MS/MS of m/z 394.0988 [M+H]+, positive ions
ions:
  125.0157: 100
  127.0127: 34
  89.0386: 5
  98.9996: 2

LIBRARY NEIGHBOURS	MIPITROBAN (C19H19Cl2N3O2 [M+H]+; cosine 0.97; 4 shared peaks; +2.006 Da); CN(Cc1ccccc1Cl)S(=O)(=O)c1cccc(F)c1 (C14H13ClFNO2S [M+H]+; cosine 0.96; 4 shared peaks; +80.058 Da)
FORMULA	C18H20ClN3O3S
GROUPS	ester; amide; methoxy; thioether; benzene ring; pyrazole; aryl chloride
SMILES	COC(=O)C1(NC(=O)c2cnn(Cc3ccccc3Cl)c2)CCSCC1
INSTRUMENT	Bruker timsTOF Pro 2
COLLISION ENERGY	60 eV
CCS	192.3
